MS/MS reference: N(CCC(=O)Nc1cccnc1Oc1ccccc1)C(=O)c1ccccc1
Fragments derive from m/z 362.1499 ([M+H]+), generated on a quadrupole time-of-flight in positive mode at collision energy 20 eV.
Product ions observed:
STRONG at m/z 187.087 [C11H11N2O+] 176.071 [C10H10NO2+].
MEDIUM at m/z 105.034 [C7H5O+] 134.061 [C8H8NO+] 362.150 [C21H20N3O3+].
WEAK at m/z 241.098 [C14H13N2O2+].
